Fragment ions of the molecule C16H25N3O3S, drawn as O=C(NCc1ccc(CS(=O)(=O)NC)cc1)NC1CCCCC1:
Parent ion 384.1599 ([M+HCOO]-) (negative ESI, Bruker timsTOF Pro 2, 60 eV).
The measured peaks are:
>30%: 92.989 [CH3NO2S-]; 118.066 [C8H8N-]
5-30%: 63.964 [O2S-]; 93.996 [CH4NO2S-]; 132.082 [C9H10N-]
